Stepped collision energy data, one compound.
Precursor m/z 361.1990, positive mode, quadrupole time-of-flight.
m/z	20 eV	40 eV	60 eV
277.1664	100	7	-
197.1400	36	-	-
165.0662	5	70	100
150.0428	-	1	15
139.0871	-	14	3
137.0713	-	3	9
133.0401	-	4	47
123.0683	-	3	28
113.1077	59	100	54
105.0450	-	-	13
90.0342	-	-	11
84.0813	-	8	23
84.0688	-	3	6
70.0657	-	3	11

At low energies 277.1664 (C14H21N4O2+) dominates the spectrum; 165.0662 (C8H9N2O2+) does so at high energies.
{"adduct": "[M+H]+", "formula": "C17H24N6O3", "smiles": "COc1cc(CNC(=O)N2CCN(C(C)c3nc(C)no3)CC2)ccn1", "name": "N-[(2-methoxypyridin-4-yl)methyl]-4-[1-(3-methyl-1,2,4-oxadiazol-5-yl)ethyl]piperazine-1-carboxamide"}
